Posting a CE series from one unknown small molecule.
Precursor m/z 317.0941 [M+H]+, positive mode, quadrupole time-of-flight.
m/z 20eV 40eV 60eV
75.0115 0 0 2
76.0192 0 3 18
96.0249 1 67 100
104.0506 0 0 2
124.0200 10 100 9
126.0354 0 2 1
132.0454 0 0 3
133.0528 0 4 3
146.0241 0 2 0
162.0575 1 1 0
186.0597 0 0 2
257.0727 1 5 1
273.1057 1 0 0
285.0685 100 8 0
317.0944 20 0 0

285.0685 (C15H10FN2O3+) rules the low-energy spectrum, and 96.0249 (C5H3FN+) rules the high-energy one.
Question: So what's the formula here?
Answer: C16H13FN2O4
Question: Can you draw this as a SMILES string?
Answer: COC(=O)c1cccc2c1OCCN2C(=O)c1cncc(F)c1
Question: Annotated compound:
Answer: methyl 4-(5-fluoropyridine-3-carbonyl)-3,4-dihydro-2H-1,4-benzoxazine-8-carboxylate
